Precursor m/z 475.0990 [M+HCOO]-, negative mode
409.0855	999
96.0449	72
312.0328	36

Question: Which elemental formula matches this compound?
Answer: C21H17ClF2N4O2
Question: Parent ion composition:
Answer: C22H18ClF2N4O4-
Question: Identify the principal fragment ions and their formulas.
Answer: 409.0855 C21H15ClFN4O2-; 96.0449 C5H6NO-
Question: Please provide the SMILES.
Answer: C=CC(=O)N1CCN(c2ncnc3c(F)c(-c4c(O)cccc4F)c(Cl)cc23)CC1
Question: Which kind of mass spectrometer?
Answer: Orbitrap ID-X
Question: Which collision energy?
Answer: 20% (normalized)
